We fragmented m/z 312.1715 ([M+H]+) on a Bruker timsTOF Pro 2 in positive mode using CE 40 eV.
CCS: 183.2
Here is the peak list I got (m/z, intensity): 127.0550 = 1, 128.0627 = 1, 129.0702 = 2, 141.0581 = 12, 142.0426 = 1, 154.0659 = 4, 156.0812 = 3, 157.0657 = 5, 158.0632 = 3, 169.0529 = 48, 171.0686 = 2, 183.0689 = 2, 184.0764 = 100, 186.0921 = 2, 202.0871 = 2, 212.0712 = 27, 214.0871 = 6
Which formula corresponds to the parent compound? C18H21N3O2. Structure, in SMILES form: COc1ccc(-c2cncc(C(=O)N3CCC(CN)C3)c2)cc1.
